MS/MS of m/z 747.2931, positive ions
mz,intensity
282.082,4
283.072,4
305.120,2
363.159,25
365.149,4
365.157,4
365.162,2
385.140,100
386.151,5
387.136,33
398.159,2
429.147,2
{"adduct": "[2M+Na]+", "neutral_mass": "362.1510", "formula": "C18H23ClN4O2", "precursor_ion": "C36H46Cl2N8NaO4+", "fragments": "385.140 C18H23ClN4NaO2+", "instrument": "Bruker timsTOF Pro 2", "collision_energy": "60 eV", "ccs": "275.8"}
